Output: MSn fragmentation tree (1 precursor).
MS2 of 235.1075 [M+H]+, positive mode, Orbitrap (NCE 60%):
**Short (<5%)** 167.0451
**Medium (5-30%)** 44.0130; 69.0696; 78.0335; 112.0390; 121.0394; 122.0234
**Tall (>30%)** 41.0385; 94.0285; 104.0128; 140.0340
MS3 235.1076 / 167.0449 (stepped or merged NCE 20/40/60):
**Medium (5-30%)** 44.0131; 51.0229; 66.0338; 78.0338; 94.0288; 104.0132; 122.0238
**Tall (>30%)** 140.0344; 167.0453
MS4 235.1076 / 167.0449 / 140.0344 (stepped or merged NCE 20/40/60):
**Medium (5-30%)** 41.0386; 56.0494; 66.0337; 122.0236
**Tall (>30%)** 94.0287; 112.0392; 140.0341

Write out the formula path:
C12H15N2O3+, minus C5H8 gives C7H7N2O3+, minus CHN gives C6H6NO3+
FORMULA: C12H14N2O3
SMILES: CC1(NC(=O)c2cccc(C(=O)O)n2)CCC1
